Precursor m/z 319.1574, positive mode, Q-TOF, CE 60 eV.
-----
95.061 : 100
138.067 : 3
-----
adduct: [M+H]+
neutral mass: 318.1492
candidate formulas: C16H19FN4O2 (+2.9 ppm), C19H18N4O (+6.5 ppm), C13H25F3O3S (+7.8 ppm), C13H20F6N2 (-9.3 ppm); 38 CHNOPSFCl formulas within 10 ppm
formula: C16H19FN4O2
fragments: 95.061 C5H7N2+
smiles: Cn1ccnc1CNC(=O)N1CCOC(c2cccc(F)c2)C1
